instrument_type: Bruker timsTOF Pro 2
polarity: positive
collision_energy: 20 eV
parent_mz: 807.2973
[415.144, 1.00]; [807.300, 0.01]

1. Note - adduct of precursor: [2M+Na]+
2. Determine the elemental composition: C23H21FN2O3
